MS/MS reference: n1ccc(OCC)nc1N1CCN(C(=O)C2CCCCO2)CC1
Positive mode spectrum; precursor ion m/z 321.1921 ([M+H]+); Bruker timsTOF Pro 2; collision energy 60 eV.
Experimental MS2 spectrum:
M/Z	67.0545	70.0293	85.0655	95.0246	95.0606	96.0456	110.0718	112.0513	121.0409	138.0672	164.0828	166.0983
height	0.02	0.03	0.34	0.11	0.03	0.13	0.05	0.04	0.07	1.00	0.20	0.02
ion	C5H7+	C3H4NO+	C5H9O+	C4H3N2O+	C5H7N2+	C5H6NO+	C5H8N3+	-	C6H5N2O+	C6H8N3O+	C8H10N3O+	C8H12N3O+
Collision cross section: 172.9
